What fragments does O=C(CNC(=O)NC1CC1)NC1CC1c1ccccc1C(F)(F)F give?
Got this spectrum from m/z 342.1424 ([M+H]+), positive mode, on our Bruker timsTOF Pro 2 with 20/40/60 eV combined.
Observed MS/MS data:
strong (>30%): 162.0719 [C10H9FN+] 185.0582 [C10H8F3+] 202.0851 [C12H12NO2+] 259.1066 [C12H14F3N2O+]
medium (5-30%): 115.0539 [C9H7+] 141.0665 [C6H9N2O2+] 142.0655 [C10H8N+] 145.0443 [C10H6F+] 165.0517 182.0776 [C10H10F2N+] 239.0998
weak (<5%): 199.0864 [C12H11N2O+]
CCS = 256.0
